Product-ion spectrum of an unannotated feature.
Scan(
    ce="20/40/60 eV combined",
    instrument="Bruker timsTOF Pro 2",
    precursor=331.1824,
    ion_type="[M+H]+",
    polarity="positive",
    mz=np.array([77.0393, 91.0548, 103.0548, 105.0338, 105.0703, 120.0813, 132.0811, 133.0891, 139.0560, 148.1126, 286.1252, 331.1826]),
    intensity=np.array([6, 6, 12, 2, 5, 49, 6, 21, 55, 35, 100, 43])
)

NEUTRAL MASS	330.1744
PRECURSOR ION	C19H24FN2O2+
FRAGMENTS	286.1252 C17H17FNO2+; 148.1126 C10H14N+; 139.0560 C8H8FO+; 133.0891 C9H11N+; 132.0811 C9H10N+; 120.0813 C8H10N+; 105.0703 C8H9+; 91.0548 C7H7+
NEUTRAL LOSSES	C2H7N (dimethylamine or ethylamine) to 286.1252
DIAGNOSTIC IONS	91.0548 = benzyl/tropylium
FORMULA	C19H23FN2O2
RDBE	9
GROUPS	amide, methoxy, tertiary amine, benzene ring, aryl fluoride
SMILES	COc1ccc(CC(=O)NC(CN(C)C)c2ccccc2)cc1F
